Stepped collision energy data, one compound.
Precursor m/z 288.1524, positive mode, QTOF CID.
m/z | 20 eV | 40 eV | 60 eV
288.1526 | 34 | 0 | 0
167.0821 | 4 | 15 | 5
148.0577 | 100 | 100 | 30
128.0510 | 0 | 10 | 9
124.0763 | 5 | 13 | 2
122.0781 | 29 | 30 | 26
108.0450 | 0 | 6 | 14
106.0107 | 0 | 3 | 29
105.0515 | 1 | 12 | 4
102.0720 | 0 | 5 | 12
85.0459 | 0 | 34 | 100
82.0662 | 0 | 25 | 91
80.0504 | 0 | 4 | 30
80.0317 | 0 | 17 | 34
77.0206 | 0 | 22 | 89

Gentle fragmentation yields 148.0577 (C6H8F2NO+) as the main ion, while stronger fragmentation makes 85.0459 (C5H6F+) the main ion.
1. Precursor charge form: [M+H]+
2. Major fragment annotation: 167.0821 C8H11N2O2+; 148.0577 C6H8F2NO+; 124.0763 C7H10NO+; 122.0781 C5H10F2N+; 106.0107 C3H2F2NO+; 105.0515 C5H7F2+; 102.0720 C5H9FN+; 85.0459 C5H6F+
3. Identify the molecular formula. C13H19F2N3O2
4. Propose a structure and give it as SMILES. Cc1noc(C)c1CCNC(=O)N1CCCC1C(F)F
